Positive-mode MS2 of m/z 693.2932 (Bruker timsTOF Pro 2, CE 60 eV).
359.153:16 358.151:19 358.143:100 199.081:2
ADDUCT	[2M+Na]+
FORMULA	C21H21NO3
PRECURSOR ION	C42H42N2NaO6+
